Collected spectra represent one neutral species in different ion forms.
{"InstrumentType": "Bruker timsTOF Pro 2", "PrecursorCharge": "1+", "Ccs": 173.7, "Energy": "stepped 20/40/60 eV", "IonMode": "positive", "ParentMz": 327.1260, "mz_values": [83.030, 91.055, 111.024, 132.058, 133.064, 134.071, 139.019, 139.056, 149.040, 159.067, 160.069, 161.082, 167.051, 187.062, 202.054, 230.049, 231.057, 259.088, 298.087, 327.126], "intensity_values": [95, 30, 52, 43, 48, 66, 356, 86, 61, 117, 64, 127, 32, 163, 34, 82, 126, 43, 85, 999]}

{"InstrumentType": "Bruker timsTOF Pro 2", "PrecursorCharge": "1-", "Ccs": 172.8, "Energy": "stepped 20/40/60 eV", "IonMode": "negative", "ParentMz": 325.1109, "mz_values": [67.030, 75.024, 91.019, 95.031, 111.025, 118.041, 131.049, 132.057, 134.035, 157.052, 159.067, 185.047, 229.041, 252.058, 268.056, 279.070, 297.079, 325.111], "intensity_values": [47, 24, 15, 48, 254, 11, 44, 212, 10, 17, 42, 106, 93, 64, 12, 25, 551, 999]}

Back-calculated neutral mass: 326.1187 from 327.1260 as [M+H]+; 326.1182 from 325.1109 as [M-H]-.
formula	C17H15FN4O2
fragments	from the [M+H]+ precursor, 231.057 C12H8FN2O2+; 187.062 C9H7N4O+; 161.082 C8H9N4+; 159.067 C8H7N4+; 139.019 C7H4FO2+
smiles	CCOc1c(F)cccc1C(=O)Nc1cnccc1-n1cccn1
